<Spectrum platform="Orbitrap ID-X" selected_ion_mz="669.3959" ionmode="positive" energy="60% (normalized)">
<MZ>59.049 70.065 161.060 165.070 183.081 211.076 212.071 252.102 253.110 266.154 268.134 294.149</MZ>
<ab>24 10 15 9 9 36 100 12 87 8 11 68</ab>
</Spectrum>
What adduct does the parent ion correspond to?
[M+NH4]+
What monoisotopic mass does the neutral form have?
651.3619
Assigned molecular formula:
C34H53NO11
Fragment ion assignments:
294.149 C19H20NO2+; 268.134 C17H18NO2+; 253.110 C16H15NO2+; 252.102 C16H14NO2+; 212.071 C13H10NO2+; 211.076 C14H11O2+; 161.060 C10H9O2+; 59.049 C3H7O+
What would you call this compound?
Naloxegol
Q: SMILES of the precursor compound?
C=CCN1CCC23c4c5ccc(O)c4OC2C(OCCOCCOCCOCCOCCOCCOCCOC)CCC3(O)C1C5
